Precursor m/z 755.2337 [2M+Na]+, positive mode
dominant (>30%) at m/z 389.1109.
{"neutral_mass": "366.1214", "formula": "C18H20F2N2O2S", "instrument": "Bruker timsTOF Pro 2", "collision_energy": "60 eV", "ccs": "259.0"}
